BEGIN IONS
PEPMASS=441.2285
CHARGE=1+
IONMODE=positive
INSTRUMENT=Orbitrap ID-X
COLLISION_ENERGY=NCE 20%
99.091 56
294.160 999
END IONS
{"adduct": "[M+H]+", "candidate_formulas": "C27H28N4O2 (0.0 ppm), C19H29F5N4O2 (+0.4 ppm), C19H38ClN2O5P (+1.2 ppm), C22H29ClN8 (+1.9 ppm), C23H36O6S (-4.6 ppm); 63 CHNOPSFCl formulas within 5 ppm", "formula": "C27H28N4O2", "fragments": "294.160 C18H20N3O+; 99.091 C5H11N2+", "groups": "tertiary amine, urea, benzene ring, piperazine", "smiles": "O=C(NCCc1ccccc1)N1CCN(Cc2nc3cc(-c4ccccc4)ccc3o2)CC1"}
